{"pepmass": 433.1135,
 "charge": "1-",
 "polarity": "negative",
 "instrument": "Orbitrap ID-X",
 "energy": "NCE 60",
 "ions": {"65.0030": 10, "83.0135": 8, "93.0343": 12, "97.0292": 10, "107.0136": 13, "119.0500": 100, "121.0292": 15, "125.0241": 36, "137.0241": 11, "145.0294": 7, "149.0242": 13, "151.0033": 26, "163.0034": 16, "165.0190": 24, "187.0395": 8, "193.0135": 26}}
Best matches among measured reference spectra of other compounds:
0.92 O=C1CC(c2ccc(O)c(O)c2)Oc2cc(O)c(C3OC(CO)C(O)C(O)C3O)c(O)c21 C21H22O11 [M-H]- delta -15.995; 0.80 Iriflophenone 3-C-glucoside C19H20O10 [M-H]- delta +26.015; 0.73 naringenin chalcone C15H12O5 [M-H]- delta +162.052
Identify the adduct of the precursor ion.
[M-H]-
What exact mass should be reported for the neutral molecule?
434.1213
Possible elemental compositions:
C21H22O10 (-1.2 ppm), C31H15FN2 (-2.6 ppm), C17H30Cl2F2N2S2 (+2.8 ppm), C16H21F6N2O3P (+3.2 ppm); 139 CHNOPSFCl formulas within 5 ppm
What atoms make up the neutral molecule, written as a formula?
C21H22O10
Interpret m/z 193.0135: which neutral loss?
C12H16O5
Molecule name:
Naringenin-6-C-glucoside
Structure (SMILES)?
O=C1CC(c2ccc(O)cc2)Oc2cc(O)c(C3OC(CO)C(O)C(O)C3O)c(O)c21
